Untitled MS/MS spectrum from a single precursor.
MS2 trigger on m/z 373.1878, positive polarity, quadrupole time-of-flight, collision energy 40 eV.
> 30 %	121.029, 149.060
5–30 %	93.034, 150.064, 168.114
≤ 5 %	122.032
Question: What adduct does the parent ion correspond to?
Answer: [M+H]+
Question: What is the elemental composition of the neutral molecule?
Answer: C19H24N4O4
Question: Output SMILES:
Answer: CCOc1ccc(C(=O)NCC(=O)Nc2cnn(CC3CCCO3)c2)cc1
